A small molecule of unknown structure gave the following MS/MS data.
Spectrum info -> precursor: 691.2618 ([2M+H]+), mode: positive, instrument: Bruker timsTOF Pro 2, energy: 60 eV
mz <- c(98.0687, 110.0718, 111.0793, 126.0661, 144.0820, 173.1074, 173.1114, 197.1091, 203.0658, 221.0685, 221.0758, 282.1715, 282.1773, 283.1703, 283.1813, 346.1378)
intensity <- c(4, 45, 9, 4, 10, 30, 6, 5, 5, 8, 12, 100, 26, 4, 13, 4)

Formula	C16H19N5O2S
Smiles	Cc1ccc(C)c(-n2ccnc2S(=O)(=O)Cc2nnc(C)n2C)c1
